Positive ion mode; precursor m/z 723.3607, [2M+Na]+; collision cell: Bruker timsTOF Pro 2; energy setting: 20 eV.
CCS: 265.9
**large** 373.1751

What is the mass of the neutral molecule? 350.1855. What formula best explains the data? C19H22N6O.
